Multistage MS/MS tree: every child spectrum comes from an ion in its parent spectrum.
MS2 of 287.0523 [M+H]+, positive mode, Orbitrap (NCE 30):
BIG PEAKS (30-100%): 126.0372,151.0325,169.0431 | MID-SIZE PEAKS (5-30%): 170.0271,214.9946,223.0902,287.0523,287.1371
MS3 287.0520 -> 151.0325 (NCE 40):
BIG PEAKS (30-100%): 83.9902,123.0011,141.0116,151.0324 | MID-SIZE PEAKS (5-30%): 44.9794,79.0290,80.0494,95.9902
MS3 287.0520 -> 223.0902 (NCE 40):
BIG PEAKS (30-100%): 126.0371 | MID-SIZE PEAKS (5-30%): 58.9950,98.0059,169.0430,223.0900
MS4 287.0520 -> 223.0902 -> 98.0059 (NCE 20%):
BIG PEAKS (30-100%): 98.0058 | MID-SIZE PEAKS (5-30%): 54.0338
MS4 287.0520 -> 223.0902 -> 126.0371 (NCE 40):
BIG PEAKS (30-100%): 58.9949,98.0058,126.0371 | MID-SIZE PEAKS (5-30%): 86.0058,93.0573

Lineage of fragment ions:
C11H15N2O3S2+ -(C4H8O3S)-> C7H7N2S+
Question: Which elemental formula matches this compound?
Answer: C11H14N2O3S2
Question: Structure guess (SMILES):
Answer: C1CCC1S(=O)(=O)NC(=O)c1cnc(C2CC2)s1
